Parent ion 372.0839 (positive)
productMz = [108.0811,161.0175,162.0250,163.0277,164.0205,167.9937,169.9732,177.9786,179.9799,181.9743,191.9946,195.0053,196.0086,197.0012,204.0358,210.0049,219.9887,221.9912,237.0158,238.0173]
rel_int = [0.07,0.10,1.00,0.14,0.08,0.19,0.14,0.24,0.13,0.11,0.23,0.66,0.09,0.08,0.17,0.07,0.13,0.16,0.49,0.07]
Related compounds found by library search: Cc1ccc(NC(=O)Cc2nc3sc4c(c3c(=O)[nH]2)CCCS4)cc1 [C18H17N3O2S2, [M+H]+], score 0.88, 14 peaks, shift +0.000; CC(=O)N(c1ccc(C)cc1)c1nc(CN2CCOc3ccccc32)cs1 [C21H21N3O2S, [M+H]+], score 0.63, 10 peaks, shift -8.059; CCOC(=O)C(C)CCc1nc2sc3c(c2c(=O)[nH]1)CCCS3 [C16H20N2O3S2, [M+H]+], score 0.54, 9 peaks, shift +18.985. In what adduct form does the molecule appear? [M+H]+. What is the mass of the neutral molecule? 371.0762. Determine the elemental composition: C18H17N3O2S2. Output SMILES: Cc1cccc(NC(=O)Cc2nc3sc4c(c3c(=O)[nH]2)CCCS4)c1. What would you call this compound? N-(3-methylphenyl)-2-{3-oxo-8,10-dithia-4,6-diazatricyclo[7.4.0.0,2,7]trideca-1(9),2(7),5-trien-5-yl}acetamide. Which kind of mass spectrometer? Bruker timsTOF Pro 2. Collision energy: 60 eV. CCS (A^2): 192.0.
